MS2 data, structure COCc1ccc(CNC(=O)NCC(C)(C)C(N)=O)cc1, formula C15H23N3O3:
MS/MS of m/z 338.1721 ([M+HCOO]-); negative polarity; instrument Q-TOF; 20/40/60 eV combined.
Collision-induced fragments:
86.062;387 <C4H8NO->,
115.088;999 <C5H11N2O->,
141.066;31 <C6H9N2O2->,
292.167;732 <C15H22N3O3->
Collision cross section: 187.1
